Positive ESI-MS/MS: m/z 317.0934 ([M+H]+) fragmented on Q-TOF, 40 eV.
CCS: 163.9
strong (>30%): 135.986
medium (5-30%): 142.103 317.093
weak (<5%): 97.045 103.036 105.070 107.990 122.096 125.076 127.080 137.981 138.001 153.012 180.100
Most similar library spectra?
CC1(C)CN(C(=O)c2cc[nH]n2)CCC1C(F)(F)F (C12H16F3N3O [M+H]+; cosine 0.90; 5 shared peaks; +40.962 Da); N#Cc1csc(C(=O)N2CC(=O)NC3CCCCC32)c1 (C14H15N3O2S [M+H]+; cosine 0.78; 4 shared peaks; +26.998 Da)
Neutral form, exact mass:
316.0857
Candidate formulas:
C14H15F3N2OS (+1.3 ppm), C11H16F4N2O2S (-2.3 ppm), C11H22ClFN2OS2 (+4.8 ppm), C12H22Cl2O5 (+5.4 ppm); 70 CHNOPSFCl formulas within 10 ppm
Write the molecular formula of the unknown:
C14H15F3N2OS
Assigned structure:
CC1(C)CN(C(=O)c2sccc2C#N)CCC1C(F)(F)F
